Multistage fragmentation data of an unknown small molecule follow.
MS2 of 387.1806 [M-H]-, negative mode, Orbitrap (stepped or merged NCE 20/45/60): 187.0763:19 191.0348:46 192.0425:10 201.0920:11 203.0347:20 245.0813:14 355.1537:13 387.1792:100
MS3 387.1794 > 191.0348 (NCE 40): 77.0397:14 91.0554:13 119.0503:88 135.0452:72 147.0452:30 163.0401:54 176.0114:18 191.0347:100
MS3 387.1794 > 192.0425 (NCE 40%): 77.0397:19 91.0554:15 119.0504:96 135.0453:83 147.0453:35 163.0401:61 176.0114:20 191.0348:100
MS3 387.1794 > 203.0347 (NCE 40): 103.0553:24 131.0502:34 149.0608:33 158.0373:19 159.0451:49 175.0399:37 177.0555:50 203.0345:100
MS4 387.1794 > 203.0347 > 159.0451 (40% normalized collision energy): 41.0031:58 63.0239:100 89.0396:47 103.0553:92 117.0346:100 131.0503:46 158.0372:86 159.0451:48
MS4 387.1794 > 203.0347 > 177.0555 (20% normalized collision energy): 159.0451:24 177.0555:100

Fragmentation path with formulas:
C22H27O6- -(C12H20O2)-> C10H7O4-
C22H27O6- -(C12H19O2)-> C10H8O4-
MolecularFormula: C22H28O6
Give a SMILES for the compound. COc1c(C)c2c(c(O)c1CC=C(C)CCC=C(C)CCC(=O)O)C(=O)OC2
Any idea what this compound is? Mycophenolic acid IV
